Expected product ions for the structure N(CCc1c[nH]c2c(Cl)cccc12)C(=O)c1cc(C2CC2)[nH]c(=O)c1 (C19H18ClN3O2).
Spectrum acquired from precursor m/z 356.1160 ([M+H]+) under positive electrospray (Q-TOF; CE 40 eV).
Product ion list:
Strong (above 30% of base peak)	143.0734 [C10H9N+], 178.0422 [C10H9ClN+]
Medium (5-30%)	106.0657 [C7H8N+], 134.0606 [C8H8NO+], 135.0679, 162.0557 [C9H8NO2+], 179.0819 [C9H11N2O2+]
Weak (below 5%)	107.0498
Collision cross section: 180.7
